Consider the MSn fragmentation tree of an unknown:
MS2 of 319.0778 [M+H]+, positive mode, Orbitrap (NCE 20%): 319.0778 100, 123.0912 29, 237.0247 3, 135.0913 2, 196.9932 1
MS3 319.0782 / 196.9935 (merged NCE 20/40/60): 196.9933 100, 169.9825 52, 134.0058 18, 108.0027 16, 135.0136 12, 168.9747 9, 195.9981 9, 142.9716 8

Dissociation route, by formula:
C15H16ClN4S+, minus C7H10N2 gives C8H6ClN2S+
Predicted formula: C15H15ClN4S. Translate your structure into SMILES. Cc1nccn1CC1CN(c2nc3ccc(Cl)cc3s2)C1.
